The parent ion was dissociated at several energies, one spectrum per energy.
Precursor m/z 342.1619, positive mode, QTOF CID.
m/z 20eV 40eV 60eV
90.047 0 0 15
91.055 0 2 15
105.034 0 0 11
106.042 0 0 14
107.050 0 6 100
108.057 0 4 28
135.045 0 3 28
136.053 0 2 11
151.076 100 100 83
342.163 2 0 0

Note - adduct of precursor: [M+H]+
Major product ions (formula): 151.076 C9H11O2+; 135.045 C8H7O2+; 105.034 C7H5O+
Elemental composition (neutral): C19H20FN3O2
Annotation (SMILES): COc1ccc(CNc2cnn(-c3ccccc3F)c2C)cc1OC
